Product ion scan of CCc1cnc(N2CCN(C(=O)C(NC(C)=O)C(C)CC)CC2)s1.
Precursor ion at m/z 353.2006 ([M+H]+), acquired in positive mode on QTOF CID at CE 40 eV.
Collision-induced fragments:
strong (>30%): 86.097 155.064 198.107
medium (5-30%): 128.108 129.049
weak (<5%): 181.080
